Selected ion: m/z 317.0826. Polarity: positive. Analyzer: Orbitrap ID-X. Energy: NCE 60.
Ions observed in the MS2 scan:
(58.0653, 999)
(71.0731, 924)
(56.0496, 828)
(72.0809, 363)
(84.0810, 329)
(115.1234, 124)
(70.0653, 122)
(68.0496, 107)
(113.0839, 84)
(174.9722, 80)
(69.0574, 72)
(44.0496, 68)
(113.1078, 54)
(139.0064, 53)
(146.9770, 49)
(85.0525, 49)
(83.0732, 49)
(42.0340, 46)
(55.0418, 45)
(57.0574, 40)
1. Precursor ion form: [M+H]+
2. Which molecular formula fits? C14H18Cl2N2O2
3. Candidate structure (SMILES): CCN1CCN(C(=O)COc2ccc(Cl)cc2Cl)CC1
